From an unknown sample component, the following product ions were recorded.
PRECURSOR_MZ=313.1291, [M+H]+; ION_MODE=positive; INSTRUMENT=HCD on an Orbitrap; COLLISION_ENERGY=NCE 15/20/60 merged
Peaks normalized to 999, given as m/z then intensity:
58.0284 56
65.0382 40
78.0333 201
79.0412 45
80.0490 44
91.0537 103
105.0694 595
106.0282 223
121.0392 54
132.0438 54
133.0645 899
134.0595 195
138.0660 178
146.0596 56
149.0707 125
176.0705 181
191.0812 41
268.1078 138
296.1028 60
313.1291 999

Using [M+H]+, the arithmetic 313.1291 - 1.0073 gives 312.1218 Da for M.
Exam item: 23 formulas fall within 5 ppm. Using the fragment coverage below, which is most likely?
C16H16N4O3 -1.3 ppm, 100%
C11H17ClN8O +1.4 ppm, 93%
C10H17N8O2P +2.0 ppm, 94%
C9H13FN10O2 +3.6 ppm, 94%
C13H17FN4O4 -5.0 ppm, 94%
Of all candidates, C16H16N4O3 explains the product ions best (-1.3 ppm, RDBE 11).
So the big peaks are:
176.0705 C10H10NO2+, loss of C6H7N3O
134.0595 C8H8NO+, loss of C8H9N3O2
133.0645 C9H9O+, loss of C7H8N4O2
106.0282 C6H4NO+, loss of C10H13N3O2
78.0333 C5H4N+, loss of C11H13N3O3
Which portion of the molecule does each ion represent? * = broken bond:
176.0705 *N=C(C)c1ccccc1OCC(*)=O
134.0595 *N=C(C)c1ccccc1O*
106.0282 *C(=O)c1cccnc1
78.0333 *c1cccnc1
Answer: C16H16N4O3, CC(=NNC(=O)c1cccnc1)c1ccccc1OCC(N)=O
